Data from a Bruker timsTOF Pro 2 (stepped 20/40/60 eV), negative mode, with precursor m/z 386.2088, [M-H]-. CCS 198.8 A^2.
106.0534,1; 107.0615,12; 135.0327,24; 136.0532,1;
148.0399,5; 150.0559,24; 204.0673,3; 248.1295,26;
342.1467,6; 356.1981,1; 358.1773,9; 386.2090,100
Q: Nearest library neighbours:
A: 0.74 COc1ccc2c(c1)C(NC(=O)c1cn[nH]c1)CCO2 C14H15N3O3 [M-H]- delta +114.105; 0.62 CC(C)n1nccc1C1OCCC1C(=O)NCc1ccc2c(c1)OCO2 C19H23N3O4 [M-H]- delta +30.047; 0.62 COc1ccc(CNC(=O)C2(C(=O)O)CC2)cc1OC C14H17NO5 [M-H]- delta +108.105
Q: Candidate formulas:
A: C21H29N3O4 (+0.7 ppm), C24H28F3N (-3.4 ppm), C22H30FN3S (+4.2 ppm); 57 CHNOPSFCl formulas within 10 ppm
Q: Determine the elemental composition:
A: C21H29N3O4
Q: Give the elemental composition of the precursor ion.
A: C21H28N3O4-
Q: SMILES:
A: C1(c2ccnn2C(C)C)OCCC1C(=O)NCc1ccc(OCC)c(OC)c1
Q: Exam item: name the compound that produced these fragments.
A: (2S,3S)-N-[(4-ethoxy-3-methoxyphenyl)methyl]-2-[1-(propan-2-yl)-1H-pyrazol-5-yl]oxolane-3-carboxamide
